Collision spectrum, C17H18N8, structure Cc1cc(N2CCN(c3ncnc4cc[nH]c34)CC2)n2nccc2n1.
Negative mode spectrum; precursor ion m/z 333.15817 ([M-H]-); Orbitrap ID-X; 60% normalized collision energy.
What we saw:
64.01864,0.07 / 82.04043,0.10
91.02949,0.04 / 106.04041,0.14
147.06674,1.00 / 159.06671,0.17
185.08222,0.03
